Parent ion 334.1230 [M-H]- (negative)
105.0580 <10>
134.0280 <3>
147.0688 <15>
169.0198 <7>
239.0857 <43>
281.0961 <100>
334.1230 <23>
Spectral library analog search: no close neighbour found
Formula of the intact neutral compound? C16H21N3O3S
Q: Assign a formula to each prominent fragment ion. 281.0961 C13H17N2O3S-, 239.0857 C11H15N2O2S-, 169.0198 C7H7NO2S-, 147.0688 C9H9NO-, 105.0580 C7H7N-
Structural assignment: CC(=O)Nc1cc(S(=O)(=O)N(CCC#N)CC2CC2)ccc1C
Instrument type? Bruker timsTOF Pro 2
Which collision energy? stepped 20/40/60 eV
CCS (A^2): 187.1
